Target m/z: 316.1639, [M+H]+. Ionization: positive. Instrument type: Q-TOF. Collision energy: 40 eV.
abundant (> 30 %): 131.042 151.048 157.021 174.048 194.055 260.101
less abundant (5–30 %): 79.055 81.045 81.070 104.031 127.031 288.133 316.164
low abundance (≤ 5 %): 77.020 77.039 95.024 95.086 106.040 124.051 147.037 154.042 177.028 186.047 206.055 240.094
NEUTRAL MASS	315.1558
PRECURSOR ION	C15H21F3N3O+
FRAGMENTS	194.055 C6H7F3N3O+; 174.048 C6H6F2N3O+; 151.048 C5H6F3N2+
FORMULA	C15H20F3N3O
RDBE	6
GROUPS	amide; pyrazole; trifluoromethyl
SMILES	O=C(NCC1(C2CCC2)CCC1)c1ccnn1CC(F)(F)F
NAME	N-({[1,1'-bi(cyclobutane)]-1-yl}methyl)-1-(2,2,2-trifluoroethyl)-1H-pyrazole-5-carboxamide
